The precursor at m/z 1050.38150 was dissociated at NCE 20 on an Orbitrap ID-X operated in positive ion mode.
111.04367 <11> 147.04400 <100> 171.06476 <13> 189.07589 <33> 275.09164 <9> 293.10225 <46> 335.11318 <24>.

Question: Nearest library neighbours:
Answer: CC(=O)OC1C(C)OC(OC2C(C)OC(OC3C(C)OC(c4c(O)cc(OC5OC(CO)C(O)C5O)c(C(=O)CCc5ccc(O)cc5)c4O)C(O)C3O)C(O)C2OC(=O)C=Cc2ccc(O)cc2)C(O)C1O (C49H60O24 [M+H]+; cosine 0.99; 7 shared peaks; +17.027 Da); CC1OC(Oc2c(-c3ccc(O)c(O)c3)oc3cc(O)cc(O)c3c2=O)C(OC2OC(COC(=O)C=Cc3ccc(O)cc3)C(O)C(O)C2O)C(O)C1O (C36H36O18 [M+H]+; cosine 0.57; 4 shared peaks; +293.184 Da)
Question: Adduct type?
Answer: [M+NH4]+
Question: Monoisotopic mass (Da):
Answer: 1032.3475
Question: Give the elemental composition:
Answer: C49H60O24
Question: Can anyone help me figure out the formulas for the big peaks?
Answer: 189.07589 C8H13O5+; 171.06476 C8H11O4+; 147.04400 C9H7O2+; 111.04367 C6H7O2+
Question: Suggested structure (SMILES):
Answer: CC(=O)OC1C(OC2C(C)OC(Oc3cc(O)c(C4OCC(O)C(O)C4OC4OC(C)C(O)C(O)C4O)c(O)c3C(=O)CCc3ccc(O)cc3)C(OC(=O)C=Cc3ccc(O)cc3)C2O)OC(C)C(O)C1O
